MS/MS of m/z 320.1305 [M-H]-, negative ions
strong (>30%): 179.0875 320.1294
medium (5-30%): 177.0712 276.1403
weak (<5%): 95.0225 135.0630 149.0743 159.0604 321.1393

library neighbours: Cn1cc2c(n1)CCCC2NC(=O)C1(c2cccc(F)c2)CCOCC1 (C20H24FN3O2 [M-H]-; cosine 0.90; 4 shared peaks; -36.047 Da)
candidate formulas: C17H20FNO4 (+0.4 ppm), C12H20F5NO3 (+4.5 ppm), C11H22F3NO6 (-6.7 ppm); 36 CHNOPSFCl formulas within 10 ppm
formula: C17H20FNO4
smiles: O=C(O)C1CCN(C(=O)C2(c3cccc(F)c3)CCOCC2)C1
instrument: Bruker timsTOF Pro 2
collision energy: 20/40/60 eV combined
ccs: 183.2
